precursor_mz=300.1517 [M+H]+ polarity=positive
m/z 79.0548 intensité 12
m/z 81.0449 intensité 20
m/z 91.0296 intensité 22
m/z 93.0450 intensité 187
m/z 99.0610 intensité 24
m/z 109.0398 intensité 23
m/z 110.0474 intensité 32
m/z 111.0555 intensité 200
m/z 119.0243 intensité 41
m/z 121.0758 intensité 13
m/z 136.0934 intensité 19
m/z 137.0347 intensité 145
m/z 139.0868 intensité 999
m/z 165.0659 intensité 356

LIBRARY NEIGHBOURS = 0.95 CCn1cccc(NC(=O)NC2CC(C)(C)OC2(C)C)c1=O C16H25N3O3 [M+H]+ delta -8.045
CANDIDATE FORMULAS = C14H19F2N3O2 (-0.4 ppm), C15H23FNO2P (-2.1 ppm), C7H16F3N9O (+4.8 ppm), C12H24F2NO3P (-5.9 ppm); 25 CHNOPSFCl formulas within 10 ppm
FORMULA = C14H19F2N3O2
FRAGMENTS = 165.0659 C8H9N2O2+, 139.0868 C7H11N2O+, 137.0347 C6H5N2O2+, 119.0243 C6H3N2O+, 111.0555 C5H7N2O+, 110.0474 C5H6N2O+, 93.0450 C5H5N2+
SMILES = c1(=O)c(NC(=O)NC2CCCC(F)(F)C2)cccn1CC
INSTRUMENT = Bruker timsTOF Pro 2
COLLISION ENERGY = 20/40/60 eV combined
CCS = 233.3
